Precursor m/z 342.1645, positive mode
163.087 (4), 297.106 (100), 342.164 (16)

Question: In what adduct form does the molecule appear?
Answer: [M+H]+
Question: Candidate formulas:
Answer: C19H23N3OS (+3.0 ppm), C14H29FNO3PS (-5.1 ppm), C10H22F2N7O2P (+9.3 ppm), C19H20FN3O2 (+9.6 ppm); 44 CHNOPSFCl formulas within 10 ppm
Question: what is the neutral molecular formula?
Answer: C19H23N3OS
Question: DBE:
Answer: 10
Question: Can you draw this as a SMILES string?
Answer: CN(C)CCN(Cc1ccncc1)C(=O)C1CSc2ccccc21
Question: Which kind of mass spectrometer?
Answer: Bruker timsTOF Pro 2
Question: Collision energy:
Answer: 20 eV
Question: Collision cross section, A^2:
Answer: 182.4
